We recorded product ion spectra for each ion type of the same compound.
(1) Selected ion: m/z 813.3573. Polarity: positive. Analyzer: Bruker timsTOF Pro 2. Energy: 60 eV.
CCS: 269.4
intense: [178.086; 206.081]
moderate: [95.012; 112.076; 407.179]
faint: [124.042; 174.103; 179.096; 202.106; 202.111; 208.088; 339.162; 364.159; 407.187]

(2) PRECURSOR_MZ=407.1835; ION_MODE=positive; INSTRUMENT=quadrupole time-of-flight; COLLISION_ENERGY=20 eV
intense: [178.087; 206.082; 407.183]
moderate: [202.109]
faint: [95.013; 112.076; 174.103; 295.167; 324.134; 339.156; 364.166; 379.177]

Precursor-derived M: 406.1750 from 813.3573 as [2M+H]+, 406.1762 from 407.1835 as [M+H]+.
Formula	C21H22N6O3
Fragments	from the [M+H]+ precursor, 339.156 C17H19N6O2+, 206.082 C11H12NO3+, 202.109 C10H12N5+, 178.087 C10H12NO2+, 95.013 C5H3O2+
Smiles	O=C(Nc1cccc(-c2nnnn2C2CC2)c1)C1CCN(C(=O)c2ccco2)CC1
